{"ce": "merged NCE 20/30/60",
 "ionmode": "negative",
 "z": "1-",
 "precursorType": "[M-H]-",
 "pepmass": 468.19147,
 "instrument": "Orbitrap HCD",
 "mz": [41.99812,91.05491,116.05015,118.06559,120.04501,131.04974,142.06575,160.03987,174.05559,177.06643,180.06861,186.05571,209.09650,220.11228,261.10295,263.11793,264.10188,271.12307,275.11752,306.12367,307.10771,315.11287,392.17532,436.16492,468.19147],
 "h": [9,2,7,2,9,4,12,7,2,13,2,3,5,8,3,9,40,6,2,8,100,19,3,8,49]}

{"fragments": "315.11287 C20H15N2O2-; 307.10771 C18H15N2O3-; 264.10188 C17H14NO2-; 177.06643 C9H9N2O2-; 142.06575 C10H8N-", "formula": "C28H27N3O4", "groups": "ester; amide; methoxy; benzene ring; indole", "smiles": "COC(=O)C(Cc1ccccc1)NC(=O)C(Cc1c[nH]c2ccccc12)NC(=O)c1ccccc1"}
